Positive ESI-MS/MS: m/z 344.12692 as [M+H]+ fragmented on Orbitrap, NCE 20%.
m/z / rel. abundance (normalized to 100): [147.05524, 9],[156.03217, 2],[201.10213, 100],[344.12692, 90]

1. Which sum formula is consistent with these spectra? C17H18ClN5O
2. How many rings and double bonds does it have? 11
3. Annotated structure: CN(c1ncc(Cl)cn1)C1CCN(c2nc3ccccc3o2)CC1
